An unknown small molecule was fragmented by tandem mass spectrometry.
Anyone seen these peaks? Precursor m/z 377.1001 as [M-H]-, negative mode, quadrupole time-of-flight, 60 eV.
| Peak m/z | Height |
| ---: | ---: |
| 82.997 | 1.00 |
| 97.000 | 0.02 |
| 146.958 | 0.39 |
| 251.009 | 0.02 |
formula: C18H22N2O3S2
smiles: C=C(C)CN(CC)C(=O)Cc1ccc(NS(=O)(=O)c2cccs2)cc1
name: N-ethyl-N-(2-methylprop-2-en-1-yl)-2-[4-(thiophene-2-sulfonamido)phenyl]acetamide
